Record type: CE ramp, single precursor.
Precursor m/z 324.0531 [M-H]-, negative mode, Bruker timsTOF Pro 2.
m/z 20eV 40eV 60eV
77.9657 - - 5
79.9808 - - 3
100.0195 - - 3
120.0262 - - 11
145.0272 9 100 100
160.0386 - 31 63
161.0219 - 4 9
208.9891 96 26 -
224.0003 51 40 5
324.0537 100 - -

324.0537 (C12H13F3NO4S-) dominates at low energy and 145.0272 (C7H4F3-) at high energy.
1. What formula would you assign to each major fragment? 224.0003 C7H5F3NO2S-; 208.9891 C7H4F3O2S-; 145.0272 C7H4F3-
2. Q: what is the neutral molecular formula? C12H14F3NO4S
3. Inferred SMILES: CC(C)C(NS(=O)(=O)c1cccc(C(F)(F)F)c1)C(=O)O
